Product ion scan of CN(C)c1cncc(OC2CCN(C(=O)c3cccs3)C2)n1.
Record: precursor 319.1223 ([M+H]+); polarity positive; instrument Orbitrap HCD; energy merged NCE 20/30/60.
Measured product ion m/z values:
Small peaks: 95.0600 [C5H7N2+] 96.0441 [C5H6NO+] 112.0867 [C5H10N3+] 122.0711 [C6H8N3+] 162.9735 180.9841. Mid-size peaks: 97.0632 [C4H7N3+]. Big peaks: 110.9897 [C5H3OS+] 140.0817 [C6H10N3O+] 180.0477 [C9H10NOS+] 319.1221 [C15H19N4O2S+].
